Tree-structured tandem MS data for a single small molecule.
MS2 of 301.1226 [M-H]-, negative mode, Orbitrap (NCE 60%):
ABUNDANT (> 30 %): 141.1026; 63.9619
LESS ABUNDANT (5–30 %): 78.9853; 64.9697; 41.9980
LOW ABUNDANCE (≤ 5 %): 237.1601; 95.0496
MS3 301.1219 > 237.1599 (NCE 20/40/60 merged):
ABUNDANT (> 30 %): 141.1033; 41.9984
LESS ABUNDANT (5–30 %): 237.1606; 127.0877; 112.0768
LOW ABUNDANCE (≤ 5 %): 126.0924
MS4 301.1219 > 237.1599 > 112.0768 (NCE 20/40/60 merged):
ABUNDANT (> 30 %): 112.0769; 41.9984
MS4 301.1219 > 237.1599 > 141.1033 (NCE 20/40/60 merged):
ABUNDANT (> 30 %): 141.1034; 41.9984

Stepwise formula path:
C13H21N2O4S- -(O2S)-> C13H21N2O2- -(C7H11NO)-> C6H10NO-
C13H21N2O4S- -(O2S)-> C13H21N2O2- -(C6H8O)-> C7H13N2O-
State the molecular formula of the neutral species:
C13H22N2O4S
Can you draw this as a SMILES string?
O=C(CC1CCS(=O)(=O)C1)NNC(=O)C1CCCCC1
Compound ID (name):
N'-[2-(1,1-dioxidotetrahydro-3-thienyl)acetyl]cyclohexanecarbohydrazide
